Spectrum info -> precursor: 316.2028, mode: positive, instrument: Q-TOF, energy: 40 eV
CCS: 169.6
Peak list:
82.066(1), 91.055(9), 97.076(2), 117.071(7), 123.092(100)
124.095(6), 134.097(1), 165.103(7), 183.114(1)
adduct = [M+H]+
formula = C18H25N3O2
smiles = Cc1n[nH]c(C)c1C(C)CC(=O)NCC(O)Cc1ccccc1
